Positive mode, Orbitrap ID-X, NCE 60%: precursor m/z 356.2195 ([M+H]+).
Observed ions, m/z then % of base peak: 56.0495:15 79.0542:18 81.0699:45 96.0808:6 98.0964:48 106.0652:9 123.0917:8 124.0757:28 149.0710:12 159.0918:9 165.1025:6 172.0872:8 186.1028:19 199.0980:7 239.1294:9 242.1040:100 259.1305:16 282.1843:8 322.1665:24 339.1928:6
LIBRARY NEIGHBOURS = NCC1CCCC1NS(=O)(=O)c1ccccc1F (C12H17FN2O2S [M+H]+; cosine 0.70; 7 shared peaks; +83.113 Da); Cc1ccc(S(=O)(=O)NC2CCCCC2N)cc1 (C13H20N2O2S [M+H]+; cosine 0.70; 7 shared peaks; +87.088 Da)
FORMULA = C18H25N7O
CLASS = Carboxylic acid derivatives
SMILES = Cc1ccc(Nc2cc(NC3CCCCC3N)nnc2C(N)=O)nc1C
